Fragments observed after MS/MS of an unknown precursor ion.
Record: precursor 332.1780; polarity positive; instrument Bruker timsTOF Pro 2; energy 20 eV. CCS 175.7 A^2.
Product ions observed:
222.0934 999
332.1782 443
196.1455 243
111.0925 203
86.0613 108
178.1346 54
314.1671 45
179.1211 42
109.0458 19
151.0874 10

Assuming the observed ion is [M+H]+, M is 332.1780 - 1.0073 = 331.1707 Da.
Mass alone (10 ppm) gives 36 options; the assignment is C18H22FN3O2, error +3.4 ppm, RDBE 9.
Explained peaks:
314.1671 C18H21FN3O+, loss of water (H2O)
222.0934 C12H13FNO2+, loss of C6H10N2
111.0925 C6H11N2+, loss of C12H12FNO2
86.0613 C4H8NO+, loss of C14H15FN2O
Rough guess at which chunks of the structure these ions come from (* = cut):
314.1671 *CCC(NC(=O)Cc1ccccc1F)C(*)c1c(C)nn(C)c1C
222.0934 *C1OCCC1NC(=O)Cc1ccccc1F
111.0925 *c1c(C)nn(C)c1C
86.0613 *NC1CCOC1*
Assigned: 2-(2-fluorophenyl)-N-[(2R,3S)-2-(1,3,5-trimethyl-1H-pyrazol-4-yl)oxolan-3-yl]acetamide / C18H22FN3O2 / Cc1nn(C)c(C)c1C1OCCC1NC(=O)Cc1ccccc1F
